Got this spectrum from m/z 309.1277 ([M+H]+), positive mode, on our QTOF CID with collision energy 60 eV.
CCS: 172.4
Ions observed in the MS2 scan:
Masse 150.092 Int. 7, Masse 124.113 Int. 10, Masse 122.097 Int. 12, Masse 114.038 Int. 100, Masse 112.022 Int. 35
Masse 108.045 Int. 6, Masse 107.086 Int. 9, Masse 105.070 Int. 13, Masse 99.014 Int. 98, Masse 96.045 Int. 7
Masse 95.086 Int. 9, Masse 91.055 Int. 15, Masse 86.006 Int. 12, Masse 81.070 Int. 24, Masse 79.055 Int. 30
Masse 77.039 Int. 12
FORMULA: C15H20N2O3S
SMILES: CCc1ncc(C(=O)N2C(C(=O)O)CC3CCCCC32)s1
